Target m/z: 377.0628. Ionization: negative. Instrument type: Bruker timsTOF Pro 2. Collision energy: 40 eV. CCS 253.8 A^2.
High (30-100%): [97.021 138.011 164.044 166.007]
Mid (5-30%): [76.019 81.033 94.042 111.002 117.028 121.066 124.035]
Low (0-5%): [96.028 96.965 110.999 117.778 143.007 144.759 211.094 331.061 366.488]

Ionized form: [M+HCOO]-. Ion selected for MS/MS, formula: C14H13ClF3N4O3-. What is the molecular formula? C13H12ClF3N4O. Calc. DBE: 8. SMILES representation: O=C(NCc1ccc(Cl)cc1)Nc1cnn(CC(F)(F)F)c1. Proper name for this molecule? 1-[(4-chlorophenyl)methyl]-3-[1-(2,2,2-trifluoroethyl)-1H-pyrazol-4-yl]urea.
